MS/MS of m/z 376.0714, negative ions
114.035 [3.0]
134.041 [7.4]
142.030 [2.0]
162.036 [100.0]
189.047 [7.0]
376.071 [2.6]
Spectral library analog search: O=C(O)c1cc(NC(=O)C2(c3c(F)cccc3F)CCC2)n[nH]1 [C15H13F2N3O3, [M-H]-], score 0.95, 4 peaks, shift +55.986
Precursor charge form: [M-H]-
What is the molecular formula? C18H11F4N3O2
Structural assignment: O=C(Nc1ccccc1C(F)(F)F)c1nn(-c2ccc(F)cc2)ccc1=O
Which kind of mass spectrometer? Bruker timsTOF Pro 2
CE: 20/40/60 eV combined
CCS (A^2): 196.1
